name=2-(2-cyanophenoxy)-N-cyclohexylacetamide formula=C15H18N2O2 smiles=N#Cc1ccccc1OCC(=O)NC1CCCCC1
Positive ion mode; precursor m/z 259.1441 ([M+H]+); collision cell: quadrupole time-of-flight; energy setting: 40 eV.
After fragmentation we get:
#1 [75.023,2%] "C6H3+"
#2 [77.039,16%] "C6H5+"
#3 [83.085,8%] "C6H11+"
#4 [92.050,6%] "C6H6N+"
#5 [102.034,39%] "C7H4N+"
#6 [104.050,35%] "C7H6N+"
#7 [105.034,7%] "C7H5O+"
#8 [120.045,100%] "C7H6NO+"
#9 [130.041,7%]
#10 [132.045,94%] "C8H6NO+"
Ion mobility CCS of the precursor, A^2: 162.0
